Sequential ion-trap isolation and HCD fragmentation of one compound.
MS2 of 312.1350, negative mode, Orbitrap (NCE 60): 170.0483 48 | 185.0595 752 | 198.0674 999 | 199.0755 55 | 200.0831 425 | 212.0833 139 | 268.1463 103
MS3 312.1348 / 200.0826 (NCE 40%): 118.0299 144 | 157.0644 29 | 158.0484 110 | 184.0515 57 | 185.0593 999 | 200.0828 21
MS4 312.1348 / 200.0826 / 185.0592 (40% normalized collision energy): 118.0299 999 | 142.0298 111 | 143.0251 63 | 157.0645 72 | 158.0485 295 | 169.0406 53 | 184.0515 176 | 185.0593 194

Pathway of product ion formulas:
C17H18N3O3-, minus C6H8O2 gives C11H10N3O-, minus CH3 gives C10H7N3O-
What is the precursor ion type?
[M-H]-
Molecular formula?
C17H19N3O3
What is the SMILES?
n1cnc(-c2ccc(OC)cc2)cc1N1CCCC(C(=O)O)C1
